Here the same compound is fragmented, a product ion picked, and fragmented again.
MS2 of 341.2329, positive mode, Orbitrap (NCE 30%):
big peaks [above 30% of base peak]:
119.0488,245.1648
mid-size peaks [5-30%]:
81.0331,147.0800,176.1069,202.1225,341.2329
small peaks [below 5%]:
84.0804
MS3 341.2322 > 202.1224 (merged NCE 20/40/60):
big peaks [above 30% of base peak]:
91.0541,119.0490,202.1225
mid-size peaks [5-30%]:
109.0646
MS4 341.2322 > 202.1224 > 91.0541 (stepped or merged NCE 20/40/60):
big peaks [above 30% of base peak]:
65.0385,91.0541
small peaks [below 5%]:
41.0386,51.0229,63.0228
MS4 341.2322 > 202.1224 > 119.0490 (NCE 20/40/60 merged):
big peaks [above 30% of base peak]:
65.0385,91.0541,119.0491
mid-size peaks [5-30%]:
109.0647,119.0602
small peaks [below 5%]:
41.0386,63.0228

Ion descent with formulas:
C20H29N4O+ -(C7H13N3)-> C13H16NO+ -(C6H9NO)-> C7H7+
C20H29N4O+ -(C7H13N3)-> C13H16NO+ -(C5H9N)-> C8H7O+
Adduct	[M+H]+
Formula	C20H28N4O
Smiles	Cc1cc(C)n(CCN2CCCN(C(=O)c3ccccc3C)CC2)n1
